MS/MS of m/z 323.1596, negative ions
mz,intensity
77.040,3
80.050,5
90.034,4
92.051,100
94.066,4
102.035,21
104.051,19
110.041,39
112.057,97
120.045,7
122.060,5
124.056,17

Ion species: [M-H]-. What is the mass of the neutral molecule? 324.1661. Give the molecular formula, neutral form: C14H23F3N2O3. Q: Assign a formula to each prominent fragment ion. 122.060 C7H8NO-, 120.045 C7H6NO-, 104.051 C7H6N-, 102.035 C7H4N-, 94.066 C6H8N-, 92.051 C6H6N-, 90.034 C6H4N-, 80.050 C5H6N-. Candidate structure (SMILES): CCC1OCCC1NC(=O)N1CCC(C(F)(F)F)C(CO)C1. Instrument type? Bruker timsTOF Pro 2. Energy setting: 60 eV. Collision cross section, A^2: 169.0.
